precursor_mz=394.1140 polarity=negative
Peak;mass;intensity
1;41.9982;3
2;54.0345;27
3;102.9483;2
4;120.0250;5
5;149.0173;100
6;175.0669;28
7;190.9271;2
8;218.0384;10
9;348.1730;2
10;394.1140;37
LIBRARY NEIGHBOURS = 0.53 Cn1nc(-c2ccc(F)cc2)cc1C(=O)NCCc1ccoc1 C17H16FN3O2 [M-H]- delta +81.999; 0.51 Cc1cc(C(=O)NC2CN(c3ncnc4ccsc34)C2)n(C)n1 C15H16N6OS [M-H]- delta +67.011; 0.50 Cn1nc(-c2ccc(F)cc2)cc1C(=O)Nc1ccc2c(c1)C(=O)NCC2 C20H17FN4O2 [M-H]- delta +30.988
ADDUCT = [M-H]-
NEUTRAL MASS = 395.1216
CANDIDATE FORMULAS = C20H18FN5OS (-0.8 ppm), C16H27Cl2N3O2S (+3.0 ppm), C14H20ClF6N3O (+3.5 ppm), C9H21ClF3N9OS (-4.5 ppm); 70 CHNOPSFCl formulas within 5 ppm
FORMULA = C20H18FN5OS
FRAGMENTS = 175.0669 C10H8FN2-; 149.0173 C7H5N2S-; 54.0345 C3H4N-
DIAGNOSTIC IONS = 41.9982 = cyanate
SMILES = c1(F)ccc(-c2cc(C(=O)NCCn3ccc(-c4ccsc4)n3)n(C)n2)cc1
INSTRUMENT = Orbitrap ID-X
COLLISION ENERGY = merged NCE 20/30/60
